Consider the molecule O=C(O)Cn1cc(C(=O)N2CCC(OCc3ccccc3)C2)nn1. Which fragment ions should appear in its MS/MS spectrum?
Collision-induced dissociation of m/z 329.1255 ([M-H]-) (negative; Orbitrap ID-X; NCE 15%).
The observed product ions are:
+++ [>30%] | 107.050 149.071 329.125
++ [5-30%] | 82.029 151.087 181.073 257.129
+ [<5%] | 97.040 179.082
